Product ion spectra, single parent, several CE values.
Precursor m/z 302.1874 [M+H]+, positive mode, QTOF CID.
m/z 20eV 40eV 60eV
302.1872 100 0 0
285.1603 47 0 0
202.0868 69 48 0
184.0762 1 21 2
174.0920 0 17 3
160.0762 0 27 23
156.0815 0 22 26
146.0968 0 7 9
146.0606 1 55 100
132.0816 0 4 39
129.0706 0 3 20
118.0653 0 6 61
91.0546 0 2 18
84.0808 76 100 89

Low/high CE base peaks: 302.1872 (C17H24N3O2+) / 146.0606 (C9H8NO+).
- Molecular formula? C17H23N3O2
- Putative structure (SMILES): c12ccc(CCCC(=O)N3CCCC(N)C3)cc1CC(=O)N2
- Identity: 5-[4-(3-aminopiperidin-1-yl)-4-oxobutyl]-2,3-dihydro-1H-indol-2-one
